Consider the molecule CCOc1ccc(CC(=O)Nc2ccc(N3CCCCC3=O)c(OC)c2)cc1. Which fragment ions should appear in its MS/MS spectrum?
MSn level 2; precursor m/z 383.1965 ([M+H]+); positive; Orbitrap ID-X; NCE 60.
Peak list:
107.049=100 C7H7O+,
121.064=53 C8H9O+,
135.055=8 C7H7N2O+,
135.080=55 C9H11O+,
136.063=12 C7H8N2O+,
138.078=38 C7H10N2O+,
139.086=9,
145.076=20 C9H9N2+,
146.083=16 C9H10N2+,
149.071=11 C8H9N2O+,
160.075=16 C10H10NO+,
161.107=10 C10H13N2+,
162.115=15 C10H14N2+,
164.094=28 C9H12N2O+,
177.102=43 C10H13N2O+,
189.102=8 C11H13N2O+,
193.133=15 C11H17N2O+,
221.128=37 C12H17N2O2+,
307.145=11 C19H19N2O2+,
339.170=11 C20H23N2O3+
